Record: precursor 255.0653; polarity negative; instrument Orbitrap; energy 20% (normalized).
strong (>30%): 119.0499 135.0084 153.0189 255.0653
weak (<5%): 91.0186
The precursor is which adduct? [M-H]-
Determine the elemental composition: C15H12O4
Major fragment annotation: 135.0084 C7H3O3-, 119.0499 C8H7O-
Anyone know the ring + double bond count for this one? 10
Class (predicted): Phenylpropanoids and polyketides > Flavonoids > Flavans
Compound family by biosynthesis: Shikimates and Phenylpropanoids > Flavonoids > Flavanones
Compound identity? Liquiritigenin
Propose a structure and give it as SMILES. O=C1CC(c2ccc(O)cc2)Oc2cc(O)ccc21
